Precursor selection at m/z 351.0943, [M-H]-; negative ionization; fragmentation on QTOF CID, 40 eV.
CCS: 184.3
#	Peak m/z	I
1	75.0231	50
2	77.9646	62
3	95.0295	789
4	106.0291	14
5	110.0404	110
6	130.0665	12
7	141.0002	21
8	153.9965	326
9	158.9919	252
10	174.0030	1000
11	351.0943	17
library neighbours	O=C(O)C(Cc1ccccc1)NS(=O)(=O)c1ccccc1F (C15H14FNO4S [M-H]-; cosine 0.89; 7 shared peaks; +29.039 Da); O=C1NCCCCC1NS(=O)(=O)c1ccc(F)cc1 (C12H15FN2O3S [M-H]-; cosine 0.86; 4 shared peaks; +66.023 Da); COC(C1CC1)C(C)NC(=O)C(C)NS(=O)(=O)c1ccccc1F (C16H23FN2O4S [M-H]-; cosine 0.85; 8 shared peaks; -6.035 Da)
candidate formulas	C15H17FN4O3S (+2.9 ppm), C15H17F5N2S (-4.8 ppm), C18H19F2O3P (-6.8 ppm), C13H17N6O4P (-9.4 ppm); 111 CHNOPSFCl formulas within 10 ppm
formula	C15H17FN4O3S
precursor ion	C15H16FN4O3S-
fragments	174.0030 C6H5FNO2S-, 153.9965 C6H4NO2S-, 95.0295 C6H4F-
groups	lactam; sulfonamide; benzene ring; pyrazole; aryl fluoride
smiles	Cn1nccc1C1NC(=O)CCC1NS(=O)(=O)c1ccccc1F
